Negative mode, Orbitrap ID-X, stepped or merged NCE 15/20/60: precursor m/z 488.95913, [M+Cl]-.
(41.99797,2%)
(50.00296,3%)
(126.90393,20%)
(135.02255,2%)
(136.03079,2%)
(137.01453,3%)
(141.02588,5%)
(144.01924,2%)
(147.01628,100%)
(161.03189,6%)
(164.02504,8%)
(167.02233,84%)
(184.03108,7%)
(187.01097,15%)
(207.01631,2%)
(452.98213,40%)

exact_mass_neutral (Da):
453.9914
MolecularFormula:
C14H11F4IN4O
Note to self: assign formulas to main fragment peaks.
452.98213 C14H10F4IN4O-, 167.02233 C5H3F4N2-, 161.03189 C6H4F3N2-, 147.01628 C5H2F3N2-, 126.90393 I-
Which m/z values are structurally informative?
126.90393 = iodide
What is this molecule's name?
2-[3,5-bis(difluoromethyl)-1H-pyrazol-1-yl]-N'-(3-iodobenzylidene)acetohydrazide
Give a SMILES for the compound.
O=C(Cn1nc(C(F)F)cc1C(F)F)NN=Cc1cccc(I)c1
